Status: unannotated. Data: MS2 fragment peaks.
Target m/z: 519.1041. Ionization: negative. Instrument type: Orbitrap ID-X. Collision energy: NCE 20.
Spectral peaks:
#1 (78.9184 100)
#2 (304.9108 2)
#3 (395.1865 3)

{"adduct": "[M-H]-", "neutral_mass": "520.1110", "fragments": "78.9184 Br-", "formula": "C26H25BrN4O3", "name": "Zaurategrast", "smiles": "O=C(O)C(Cc1ccc(Nc2nccc3ccncc23)cc1)NC1=C(Br)C(=O)C12CCCCC2"}
